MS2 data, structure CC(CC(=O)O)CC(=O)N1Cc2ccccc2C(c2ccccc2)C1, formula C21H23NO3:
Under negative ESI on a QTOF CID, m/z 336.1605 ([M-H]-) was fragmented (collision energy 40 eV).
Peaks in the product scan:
-----
336.1596 ... 5 [C21H22NO3-]
318.1520 ... 7 [C21H20NO2-]
292.1707 ... 11 [C20H22NO-]
276.1394 ... 15 [C19H18NO-]
208.1141 ... 15 [C15H14N-]
206.0977 ... 12 [C15H12N-]
191.0865 ... 100 [C15H11-]
181.1015 ... 10 [C14H13-]
179.0861 ... 12 [C14H11-]
158.0613 ... 6 [C10H8NO-]
130.0656 ... 3 [C9H8N-]
100.0770 ... 52 [C5H10NO-]
85.0297 ... 4 [C4H5O2-]
84.0453 ... 6 [C4H6NO-]
83.0503 ... 24 [C5H7O-]
-----
Collision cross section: 185.6
